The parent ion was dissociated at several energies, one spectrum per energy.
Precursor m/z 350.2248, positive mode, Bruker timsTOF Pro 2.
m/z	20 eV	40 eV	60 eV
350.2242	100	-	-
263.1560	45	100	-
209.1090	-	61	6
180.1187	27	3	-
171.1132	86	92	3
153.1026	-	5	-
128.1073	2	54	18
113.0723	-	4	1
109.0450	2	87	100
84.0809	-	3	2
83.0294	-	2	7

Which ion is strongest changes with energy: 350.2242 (C19H29FN3O2+) at the low end, 109.0450 (C7H6F+) at the high end.
Question: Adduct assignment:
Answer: [M+H]+
Question: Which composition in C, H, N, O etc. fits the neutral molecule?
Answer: C19H28FN3O2
Question: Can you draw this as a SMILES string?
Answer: CC(CN1CCOCC1)NC(=O)N(Cc1ccccc1F)C1CCC1
Question: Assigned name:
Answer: 1-cyclobutyl-1-[(2-fluorophenyl)methyl]-3-[1-(morpholin-4-yl)propan-2-yl]urea
